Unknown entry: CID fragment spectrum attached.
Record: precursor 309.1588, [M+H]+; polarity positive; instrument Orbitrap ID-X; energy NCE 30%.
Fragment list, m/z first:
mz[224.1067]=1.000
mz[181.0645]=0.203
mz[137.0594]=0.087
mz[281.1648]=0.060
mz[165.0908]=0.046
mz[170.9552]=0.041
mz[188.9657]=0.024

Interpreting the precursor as [M+H]+ gives M = 309.1588 - 1.0073, i.e. 308.1515 Da.
14 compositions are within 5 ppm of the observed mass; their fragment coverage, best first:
C9H18F2N8O2 -1.8 ppm, 96%
C19H20N2O2 -3.1 ppm, 96%
C10H22FN6O2P -3.5 ppm, 96%
C11H22ClFN6O -4.0 ppm, 86%
C12H17FN8O +1.9 ppm, 82%
Result: C19H20N2O2 (-3.1 ppm, RDBE 11). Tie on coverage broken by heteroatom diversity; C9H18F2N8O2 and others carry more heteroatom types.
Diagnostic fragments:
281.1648 C18H21N2O+, loss of carbon monoxide (CO)
224.1067 C15H14NO+, loss of C4H7NO
181.0645 C13H9O+, loss of C6H12N2O
Substructure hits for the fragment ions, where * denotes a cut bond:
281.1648 *NCCN(C(=O)c1ccc(-c2ccccc2)cc1)C(*)CC
224.1067 *CCN(*)C(=O)c1ccc(-c2ccccc2)cc1
181.0645 *C(=O)c1ccc(-c2ccccc2)cc1
We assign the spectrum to 4-(biphenyl-4-ylcarbonyl)-3-ethylpiperazin-2-one, formula C19H20N2O2, SMILES CCC1C(=O)NCCN1C(=O)c1ccc(-c2ccccc2)cc1.
Note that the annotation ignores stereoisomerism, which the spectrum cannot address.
